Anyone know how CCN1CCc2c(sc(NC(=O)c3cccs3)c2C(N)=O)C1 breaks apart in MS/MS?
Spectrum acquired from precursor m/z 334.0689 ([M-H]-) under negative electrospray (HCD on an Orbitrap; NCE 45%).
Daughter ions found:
258.9995   9%; 207.0586   36%; 193.0067   17%; 181.0795   17%; 150.0010   100%; 126.0011   14%; 82.9954   10%; 41.9980   25%
